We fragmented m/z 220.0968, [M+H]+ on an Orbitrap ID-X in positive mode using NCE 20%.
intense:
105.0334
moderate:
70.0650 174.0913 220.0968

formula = C12H13NO3
fragments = 174.0913 C11H12NO+, 105.0334 C7H5O+, 70.0650 C4H8N+
smiles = O=C(O)C1CCCN1C(=O)c1ccccc1
